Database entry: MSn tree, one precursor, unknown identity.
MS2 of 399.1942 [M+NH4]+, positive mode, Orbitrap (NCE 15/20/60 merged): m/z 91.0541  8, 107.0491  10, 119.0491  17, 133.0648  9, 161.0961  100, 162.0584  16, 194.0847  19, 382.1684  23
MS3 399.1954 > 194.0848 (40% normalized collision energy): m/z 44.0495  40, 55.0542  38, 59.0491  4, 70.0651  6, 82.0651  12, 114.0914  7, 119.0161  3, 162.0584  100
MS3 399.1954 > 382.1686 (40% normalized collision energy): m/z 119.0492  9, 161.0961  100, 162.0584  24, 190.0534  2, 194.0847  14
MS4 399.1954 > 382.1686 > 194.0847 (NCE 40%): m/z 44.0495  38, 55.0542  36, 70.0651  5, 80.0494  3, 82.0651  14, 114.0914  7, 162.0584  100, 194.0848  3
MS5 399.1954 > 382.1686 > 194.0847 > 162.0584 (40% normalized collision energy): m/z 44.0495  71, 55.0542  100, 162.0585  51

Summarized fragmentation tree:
C19H31N2O5S+ -(C12H15NO2)-> C7H16NO3S+
C19H31N2O5S+ -(H3N)-> C19H28NO5S+ -(C12H12O2)-> C7H16NO3S+ -(CH4O)-> C6H12NO2S+
1. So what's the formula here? C19H27NO5S
2. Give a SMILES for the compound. O(C)CCN(C(=O)C1CC(C)(C)Oc2ccccc21)C1CCS(=O)(=O)C1
